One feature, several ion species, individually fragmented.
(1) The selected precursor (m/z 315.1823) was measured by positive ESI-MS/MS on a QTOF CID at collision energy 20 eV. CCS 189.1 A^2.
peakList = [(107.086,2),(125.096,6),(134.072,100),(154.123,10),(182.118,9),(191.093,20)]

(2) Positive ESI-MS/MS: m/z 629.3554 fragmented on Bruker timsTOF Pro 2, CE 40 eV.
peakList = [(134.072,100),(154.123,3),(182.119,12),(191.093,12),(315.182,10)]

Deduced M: 314.1750 from 315.1823 as [M+H]+; 314.1741 from 629.3554 as [2M+H]+.
- what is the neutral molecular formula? C17H22N4O2
- Which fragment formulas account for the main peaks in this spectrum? from the [M+H]+ precursor, 191.093 C9H11N4O+, 182.118 C10H16NO2+, 154.123 C9H16NO+, 134.072 C7H8N3+, 125.096 C8H13O+
- Give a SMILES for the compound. O=C(CCC1CCCC1)NCC(=O)Nc1ccc2c[nH]nc2c1
